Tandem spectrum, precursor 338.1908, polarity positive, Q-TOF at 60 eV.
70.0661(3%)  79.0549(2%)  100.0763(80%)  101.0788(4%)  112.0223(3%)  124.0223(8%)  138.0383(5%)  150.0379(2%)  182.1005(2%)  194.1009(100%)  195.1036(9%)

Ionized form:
[M+H]+
Which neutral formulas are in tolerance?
C14H25F6NO (-1.5 ppm), C17H27N3O2S (+3.3 ppm), C13H27N3O7 (-4.1 ppm), C9H23F4N7O2 (-4.2 ppm), C14H25F2N3O4 (+6.6 ppm); 28 CHNOPSFCl formulas within 10 ppm
Give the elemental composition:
C17H27N3O2S
Which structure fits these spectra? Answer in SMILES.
c1(CCNC(=O)CN2CCOCC2)nc(C2CCCCC2)cs1
